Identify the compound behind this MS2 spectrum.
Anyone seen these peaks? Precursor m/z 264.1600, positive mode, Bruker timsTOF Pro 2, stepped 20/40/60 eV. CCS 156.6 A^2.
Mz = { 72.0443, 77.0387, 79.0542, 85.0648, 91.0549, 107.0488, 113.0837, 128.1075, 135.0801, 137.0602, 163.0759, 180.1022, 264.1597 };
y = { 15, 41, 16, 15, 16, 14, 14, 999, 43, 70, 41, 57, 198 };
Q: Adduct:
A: [M+H]+
Q: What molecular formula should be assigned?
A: C15H21NO3
Q: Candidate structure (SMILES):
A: COc1ccc2c(c1)OCCN(C(=O)C(C)(C)C)C2
